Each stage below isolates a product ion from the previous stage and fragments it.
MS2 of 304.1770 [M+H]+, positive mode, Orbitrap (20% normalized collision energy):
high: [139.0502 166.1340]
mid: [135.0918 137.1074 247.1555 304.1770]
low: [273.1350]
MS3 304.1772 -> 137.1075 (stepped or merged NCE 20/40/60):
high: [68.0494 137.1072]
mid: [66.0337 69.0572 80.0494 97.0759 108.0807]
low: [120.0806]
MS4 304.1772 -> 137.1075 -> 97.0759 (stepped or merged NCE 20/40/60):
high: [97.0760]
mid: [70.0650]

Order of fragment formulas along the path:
C15H22N5O2+ -(C7H9N3O2)-> C8H13N2+ -(C3H4)-> C5H9N2+
{"formula": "C15H21N5O2", "smiles": "Cc1nc(NC(=O)N(C)Cc2cnc(C(C)C)nc2)oc1C"}
